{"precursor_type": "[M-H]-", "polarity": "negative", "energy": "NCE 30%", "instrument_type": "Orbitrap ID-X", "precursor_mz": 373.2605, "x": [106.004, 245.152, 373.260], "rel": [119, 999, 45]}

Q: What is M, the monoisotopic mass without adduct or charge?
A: 374.2682
Q: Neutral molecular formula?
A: C21H34N4O2
Q: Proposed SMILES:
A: O1CCN(CCCNc2oc(C3CCC(CCCC)CC3)nc2C#N)CC1
